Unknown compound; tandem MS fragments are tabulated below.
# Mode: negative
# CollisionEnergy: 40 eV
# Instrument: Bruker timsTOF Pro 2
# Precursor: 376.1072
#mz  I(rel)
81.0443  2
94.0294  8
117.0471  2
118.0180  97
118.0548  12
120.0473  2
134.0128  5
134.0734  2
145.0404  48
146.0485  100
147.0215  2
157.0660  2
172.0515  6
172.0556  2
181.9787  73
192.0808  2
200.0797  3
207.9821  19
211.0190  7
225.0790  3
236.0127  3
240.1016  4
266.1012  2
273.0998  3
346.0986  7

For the [M-H]- case the neutral comes to 376.1072 + 1.0073 = 377.1145 Da.
118 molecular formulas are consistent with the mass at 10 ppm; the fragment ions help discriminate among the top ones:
C10H20N9O3PS -0.7 ppm, 100%
C11H20ClN9O2S -1.2 ppm, 100%
C16H19N5O4S -3.4 ppm, 98%
No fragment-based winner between C16H19N5O4S and C10H20N9O3PS; C16H19N5O4S is assigned (-3.4 ppm, RDBE 10).
Observed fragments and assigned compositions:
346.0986 C15H16N5O3S-, loss of formaldehyde (CH2O)
207.9821 C7H2N3O3S-, loss of C9H16N2O
118.0548 C7H6N2-, loss of C9H12N3O4S
94.0294 C5H4NO-, loss of C11H14N4O3S
Putative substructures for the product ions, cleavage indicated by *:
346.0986 *CC(NS(=O)(=O)c1cnc2onc(CC)c2c1)C(*)c1cnn(C)c1
207.9821 *Cc1noc2ncc(S(=O)(=O)N*)cc12
Candidate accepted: CCc1noc2ncc(S(=O)(=O)NC3CCOC3c3cnn(C)c3)cc12, C16H19N5O4S.
